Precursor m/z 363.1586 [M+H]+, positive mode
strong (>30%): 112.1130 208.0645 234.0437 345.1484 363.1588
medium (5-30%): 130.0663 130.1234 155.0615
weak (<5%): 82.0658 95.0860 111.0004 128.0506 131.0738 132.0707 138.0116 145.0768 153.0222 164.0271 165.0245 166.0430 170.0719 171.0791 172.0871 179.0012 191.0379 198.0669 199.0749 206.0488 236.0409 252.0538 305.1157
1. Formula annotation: C18H23ClN4O2
2. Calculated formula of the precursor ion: C18H24ClN4O2+
3. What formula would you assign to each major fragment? 345.1484 C18H22ClN4O+; 234.0437 C11H9ClN3O+; 208.0645 C10H11ClN3+; 130.1234 C7H16NO+; 112.1130 C7H14N+
4. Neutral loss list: H2O (water) to 345.1484
5. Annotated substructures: alcohol; urea; benzene ring; pyrazole; aryl chloride
6. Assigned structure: n1c(NC(=O)N(CC(C)(C)O)C2CC2)c(C)cn1-c1ccccc1Cl
7. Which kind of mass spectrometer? Bruker timsTOF Pro 2
8. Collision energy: 20/40/60 eV combined
9. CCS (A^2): 188.2
